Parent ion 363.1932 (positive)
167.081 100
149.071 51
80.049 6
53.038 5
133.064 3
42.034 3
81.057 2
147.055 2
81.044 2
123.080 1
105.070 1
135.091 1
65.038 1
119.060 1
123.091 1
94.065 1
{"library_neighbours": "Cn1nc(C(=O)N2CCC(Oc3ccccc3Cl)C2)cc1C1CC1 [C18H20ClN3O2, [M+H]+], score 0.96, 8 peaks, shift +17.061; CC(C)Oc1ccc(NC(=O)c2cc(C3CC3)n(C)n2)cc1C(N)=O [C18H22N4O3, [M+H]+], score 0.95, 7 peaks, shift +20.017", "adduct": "[M+H]+", "neutral_mass": "362.1855", "formula": "C20H22N6O", "precursor_ion": "C20H23N6O+", "smiles": "Cn1nc(C(=O)Nc2nc3ccccc3nc2N2CCCC2)cc1C1CC1", "instrument": "Orbitrap ID-X", "collision_energy": "NCE 60"}
